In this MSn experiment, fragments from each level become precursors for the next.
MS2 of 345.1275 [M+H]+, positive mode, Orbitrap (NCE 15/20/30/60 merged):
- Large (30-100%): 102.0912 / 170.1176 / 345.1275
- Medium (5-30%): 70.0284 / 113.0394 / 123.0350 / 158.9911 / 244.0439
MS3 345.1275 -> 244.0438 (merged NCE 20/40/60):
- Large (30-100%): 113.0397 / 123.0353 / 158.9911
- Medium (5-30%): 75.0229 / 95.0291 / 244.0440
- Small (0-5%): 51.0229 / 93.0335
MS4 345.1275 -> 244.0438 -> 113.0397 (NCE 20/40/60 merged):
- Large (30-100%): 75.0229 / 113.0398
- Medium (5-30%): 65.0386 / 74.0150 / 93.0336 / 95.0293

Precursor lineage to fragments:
C15H22FN2O4S+ -(C5H11NO)-> C10H11FNO3S+
Q: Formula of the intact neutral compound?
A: C15H21FN2O4S
Q: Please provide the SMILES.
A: CC1CN(C(=O)CCCNS(=O)(=O)c2ccc(F)cc2)CCO1
